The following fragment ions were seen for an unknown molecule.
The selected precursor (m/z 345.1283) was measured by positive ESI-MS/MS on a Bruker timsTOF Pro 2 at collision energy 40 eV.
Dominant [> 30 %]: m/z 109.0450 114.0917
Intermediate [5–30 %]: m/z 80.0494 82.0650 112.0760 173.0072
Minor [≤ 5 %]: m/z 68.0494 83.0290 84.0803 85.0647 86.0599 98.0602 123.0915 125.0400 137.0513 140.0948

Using [M+H]+, the arithmetic 345.1283 - 1.0073 gives 344.1210 Da for M.
formula_candidates=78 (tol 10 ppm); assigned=C15H21FN2O4S; error=+1.2 ppm; rdbe=6
Subformula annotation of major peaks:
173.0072 C7H6FO2S+, loss of C8H16N2O2
114.0917 C6H12NO+, loss of C9H10FNO3S
112.0760 C6H10NO+, loss of C9H12FNO3S
109.0450 C7H6F+, loss of C8H16N2O4S; fluorobenzyl
98.0602 C5H8NO+, loss of C10H14FNO3S
82.0650 C5H8N+, loss of C10H14FNO4S
80.0494 C5H6N+, loss of C10H16FNO4S
Correct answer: CNC(=O)C1(COC)CCCN1S(=O)(=O)c1ccc(F)cc1C with formula C15H21FN2O4S
